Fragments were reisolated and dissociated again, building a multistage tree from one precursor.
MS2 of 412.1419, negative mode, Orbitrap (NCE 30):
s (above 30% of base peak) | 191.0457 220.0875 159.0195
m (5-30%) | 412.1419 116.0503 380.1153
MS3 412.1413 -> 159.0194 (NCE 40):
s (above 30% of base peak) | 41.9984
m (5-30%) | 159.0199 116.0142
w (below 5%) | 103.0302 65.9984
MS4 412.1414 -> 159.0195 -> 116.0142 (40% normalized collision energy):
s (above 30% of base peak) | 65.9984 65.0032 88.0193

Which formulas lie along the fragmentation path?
C23H18N5O3- -(C15H15N3O)-> C8H3N2O2- -(CHNO)-> C7H2NO-
Q: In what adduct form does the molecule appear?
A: [M-H]-
Q: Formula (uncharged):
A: C23H19N5O3
Q: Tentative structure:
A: C(=O)(Nc1ccc(NC(=O)OC)cc1)c1cn(-c2ccccc2)nc1-c1cccnc1
